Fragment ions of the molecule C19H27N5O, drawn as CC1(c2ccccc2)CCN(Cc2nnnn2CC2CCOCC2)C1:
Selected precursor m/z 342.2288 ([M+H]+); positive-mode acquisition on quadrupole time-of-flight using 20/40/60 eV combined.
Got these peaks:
peaks = [(91.0551, 6, "C7H7+"), (105.0705, 3, "C8H9+"), (117.0706, 5, "C9H9+"), (130.0740, 3), (132.0816, 6, "C9H10N+"), (145.1019, 8, "C11H13+"), (174.1289, 100, "C12H16N+")]
